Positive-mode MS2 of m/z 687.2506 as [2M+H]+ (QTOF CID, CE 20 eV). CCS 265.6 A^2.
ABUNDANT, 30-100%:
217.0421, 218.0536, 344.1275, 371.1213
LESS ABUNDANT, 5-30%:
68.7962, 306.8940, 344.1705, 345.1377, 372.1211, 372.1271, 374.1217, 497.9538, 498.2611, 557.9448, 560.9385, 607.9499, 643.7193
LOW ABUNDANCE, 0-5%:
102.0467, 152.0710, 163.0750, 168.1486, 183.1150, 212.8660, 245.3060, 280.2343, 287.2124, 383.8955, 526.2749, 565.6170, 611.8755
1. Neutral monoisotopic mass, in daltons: 343.1215
2. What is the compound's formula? C15H17N7OS
3. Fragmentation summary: 344.1275 C15H18N7OS+; 217.0421 C11H9N2OS+
4. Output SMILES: Cc1ccccc1-c1cnc(NC(=O)NC(C)c2nnnn2C)s1
